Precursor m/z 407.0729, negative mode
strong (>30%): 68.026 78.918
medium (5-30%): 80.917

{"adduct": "[M+HCOO]-", "formula": "C16H19BrN4O", "fragments": "78.918 Br-; 68.026 C2H2N3-", "smiles": "O=C(CCn1cncn1)NCC1(c2ccc(Br)cc2)CCC1", "instrument": "Bruker timsTOF Pro 2", "collision_energy": "60 eV", "ccs": "187.3"}
